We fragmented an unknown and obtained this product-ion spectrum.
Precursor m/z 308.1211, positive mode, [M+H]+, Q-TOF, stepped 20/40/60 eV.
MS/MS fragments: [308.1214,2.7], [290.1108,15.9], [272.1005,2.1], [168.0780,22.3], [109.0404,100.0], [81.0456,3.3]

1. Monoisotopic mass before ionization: 307.1132
2. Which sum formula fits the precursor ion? C15H16F2N3O2+
3. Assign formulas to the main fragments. 290.1108 C15H14F2N3O+, 168.0780 C7H10N3O2+
4. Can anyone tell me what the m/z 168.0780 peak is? C7H10N3O2+
5. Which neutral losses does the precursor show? H2O (water) to 290.1108
6. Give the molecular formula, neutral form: C15H15F2N3O2
7. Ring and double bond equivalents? 9
8. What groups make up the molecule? amide, alcohol, benzene ring, pyrrolidine, imidazole, aryl fluoride
9. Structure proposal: C1(O)CC(c2ccc(F)c(F)c2)N(C(=O)c2cn(C)cn2)C1
10. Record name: 5-(3,4-difluorophenyl)-1-(1-methyl-1H-imidazole-4-carbonyl)pyrrolidin-3-ol
